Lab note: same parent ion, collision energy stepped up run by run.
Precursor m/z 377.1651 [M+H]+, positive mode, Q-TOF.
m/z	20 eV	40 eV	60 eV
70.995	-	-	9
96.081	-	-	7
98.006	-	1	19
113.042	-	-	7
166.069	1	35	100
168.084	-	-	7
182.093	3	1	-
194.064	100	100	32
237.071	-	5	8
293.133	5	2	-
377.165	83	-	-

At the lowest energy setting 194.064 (C10H12NOS+) is the base peak; at the highest, 166.069 (C9H12NS+) is.
FORMULA	C18H24N4O3S
SMILES	COC1CC(c2nnc(C)o2)N(C(=O)c2sc(C3CCCC3)nc2C)C1
